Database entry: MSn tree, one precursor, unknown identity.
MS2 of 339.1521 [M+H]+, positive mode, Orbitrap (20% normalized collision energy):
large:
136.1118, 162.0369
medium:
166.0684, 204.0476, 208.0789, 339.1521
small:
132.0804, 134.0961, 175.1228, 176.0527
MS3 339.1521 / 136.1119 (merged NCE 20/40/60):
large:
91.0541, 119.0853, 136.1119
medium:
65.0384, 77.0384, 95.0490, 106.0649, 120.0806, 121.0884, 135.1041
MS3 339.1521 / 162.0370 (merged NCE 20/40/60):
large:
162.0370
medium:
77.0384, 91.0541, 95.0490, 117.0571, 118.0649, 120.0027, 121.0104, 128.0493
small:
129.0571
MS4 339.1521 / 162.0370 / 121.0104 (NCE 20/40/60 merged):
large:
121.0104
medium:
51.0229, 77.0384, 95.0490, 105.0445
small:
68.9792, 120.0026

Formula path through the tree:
C20H23N2OS+, minus C11H9NOS gives C9H14N+
C20H23N2OS+, minus C11H15NO gives C9H8NS+, minus C2H3N gives C7H5S+
Anyone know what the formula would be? C20H22N2OS
Structure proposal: Cc1cc(C)c(NC(=O)CSc2cn(C)c3ccccc23)c(C)c1
